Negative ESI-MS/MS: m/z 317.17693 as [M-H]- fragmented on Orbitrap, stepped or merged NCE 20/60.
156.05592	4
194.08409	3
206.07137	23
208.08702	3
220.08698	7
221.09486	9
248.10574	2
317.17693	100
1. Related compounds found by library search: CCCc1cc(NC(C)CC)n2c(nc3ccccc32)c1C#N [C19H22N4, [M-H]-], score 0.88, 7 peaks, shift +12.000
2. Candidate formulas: C12H23F5N4 (-0.3 ppm), C10H20F2N10 (+0.5 ppm), C20H22N4 (-0.8 ppm), C17H23FN4O (-4.3 ppm); 10 CHNOPSFCl formulas within 5 ppm
3. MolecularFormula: C20H22N4
4. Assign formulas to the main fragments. 221.09486 C14H11N3-; 220.08698 C14H10N3-; 206.07137 C13H8N3-
5. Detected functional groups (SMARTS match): nitrile, benzene ring, pyridine, imidazole
6. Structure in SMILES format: CCCc1cc(NC2CCCC2)n2c(nc3ccccc32)c1C#N
